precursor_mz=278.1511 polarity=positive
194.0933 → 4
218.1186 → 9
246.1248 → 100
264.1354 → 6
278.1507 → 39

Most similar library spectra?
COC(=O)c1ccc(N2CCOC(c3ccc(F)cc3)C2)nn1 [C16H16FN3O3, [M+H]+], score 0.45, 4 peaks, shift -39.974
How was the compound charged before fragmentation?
[M+H]+
Neutral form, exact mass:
277.1426
Which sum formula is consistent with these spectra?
C14H19N3O3
Product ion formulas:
264.1354 C13H18N3O3+; 246.1248 C13H16N3O2+; 194.0933 C9H12N3O2+
Q: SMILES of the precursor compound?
COC(=O)c1ccc(N2CC(C)OC(C3CC3)C2)nn1
Instrument:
Bruker timsTOF Pro 2
Collision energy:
20 eV
